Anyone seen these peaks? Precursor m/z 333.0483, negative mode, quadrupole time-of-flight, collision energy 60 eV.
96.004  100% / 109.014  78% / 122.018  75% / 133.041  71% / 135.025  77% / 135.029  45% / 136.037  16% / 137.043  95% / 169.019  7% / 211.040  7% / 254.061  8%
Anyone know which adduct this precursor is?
[M-H]-
Chemical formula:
C16H15ClN2O2S
Molecular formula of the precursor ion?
C16H14ClN2O2S-
Detected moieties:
amide; benzene ring; thiophene; aryl chloride
Suggested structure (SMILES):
c1cc(NC(=O)C2CC2c2ccc(C)s2)cc(C(N)=O)c1Cl
